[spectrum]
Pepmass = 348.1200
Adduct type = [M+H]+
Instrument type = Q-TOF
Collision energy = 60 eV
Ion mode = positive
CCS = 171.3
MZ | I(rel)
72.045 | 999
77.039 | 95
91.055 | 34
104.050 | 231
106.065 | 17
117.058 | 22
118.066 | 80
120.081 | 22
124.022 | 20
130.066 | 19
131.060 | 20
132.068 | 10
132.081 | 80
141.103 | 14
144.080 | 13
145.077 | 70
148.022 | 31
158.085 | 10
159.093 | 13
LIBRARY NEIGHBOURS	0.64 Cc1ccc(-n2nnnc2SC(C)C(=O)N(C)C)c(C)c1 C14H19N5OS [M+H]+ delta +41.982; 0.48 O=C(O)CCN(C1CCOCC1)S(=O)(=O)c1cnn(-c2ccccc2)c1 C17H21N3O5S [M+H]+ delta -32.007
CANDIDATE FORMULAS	C14H19F2N3O3S (+3.5 ppm), C25H14FN (+4.9 ppm), C16H18ClN5O2 (-6.3 ppm), C8H20F2N7O2PS (+6.4 ppm), C9H17F4N7OS (-7.0 ppm); 75 CHNOPSFCl formulas within 10 ppm
FORMULA	C14H19F2N3O3S
SMILES	CN(C)C(=O)N1CCN(c2ccccc2S(=O)(=O)C(F)F)CC1
NAME	4-(2-difluoromethanesulfonylphenyl)-N,N-dimethylpiperazine-1-carboxamide
